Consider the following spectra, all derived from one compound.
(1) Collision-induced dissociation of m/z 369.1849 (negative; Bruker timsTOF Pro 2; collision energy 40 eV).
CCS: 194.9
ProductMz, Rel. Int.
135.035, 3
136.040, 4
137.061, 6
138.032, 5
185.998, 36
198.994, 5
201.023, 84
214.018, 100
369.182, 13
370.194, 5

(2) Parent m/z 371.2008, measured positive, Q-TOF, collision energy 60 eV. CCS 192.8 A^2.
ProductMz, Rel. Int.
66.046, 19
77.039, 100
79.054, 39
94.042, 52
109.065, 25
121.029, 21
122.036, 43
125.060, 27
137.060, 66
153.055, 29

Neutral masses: 370.1922 from 369.1849 as [M-H]-, 370.1935 from 371.2008 as [M+H]+.
- From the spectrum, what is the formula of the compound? C18H30N2O4S
- Write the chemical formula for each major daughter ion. from the [M+H]+ precursor, 137.060 C8H9O2+, 122.036 C7H6O2+, 94.042 C6H6O+, 79.054 C6H7+, 77.039 C6H5+
- SMILES: COc1ccc(S(=O)(=O)NCC2(N(C)C)CCCC(C)C2)cc1OC
